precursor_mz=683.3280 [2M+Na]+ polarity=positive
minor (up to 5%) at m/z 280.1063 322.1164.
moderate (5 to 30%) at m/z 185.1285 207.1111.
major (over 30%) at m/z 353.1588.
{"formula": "C17H22N4O3", "fragments": "353.1588 C17H22N4NaO3+; 207.1111 C9H16N2NaO2+; 185.1285 C9H17N2O2+", "groups": "amide; alcohol; tertiary amine; benzene ring; piperidine", "smiles": "CNC(=O)CC1(O)CCCN(Cc2nc(-c3ccccc3)no2)C1", "name": "2-{3-hydroxy-1-[(3-phenyl-1,2,4-oxadiazol-5-yl)methyl]piperidin-3-yl}-N-methylacetamide", "instrument": "Bruker timsTOF Pro 2", "collision_energy": "20/40/60 eV combined", "ccs": "245.9"}
